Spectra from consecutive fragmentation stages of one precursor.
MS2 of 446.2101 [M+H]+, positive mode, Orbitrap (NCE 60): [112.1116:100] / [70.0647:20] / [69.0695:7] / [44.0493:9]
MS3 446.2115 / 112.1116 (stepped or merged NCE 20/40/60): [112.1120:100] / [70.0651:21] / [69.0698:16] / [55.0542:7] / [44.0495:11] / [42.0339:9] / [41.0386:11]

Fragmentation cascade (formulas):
C23H32N3O4S+, minus C16H18N2O4S gives C7H14N+
Q: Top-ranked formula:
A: C23H31N3O4S
Q: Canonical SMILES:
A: COC(=O)c1sc2nc(C)c3c(c2c1NC(=O)CN1CCC(C)CC1)CC(C)(C)OC3
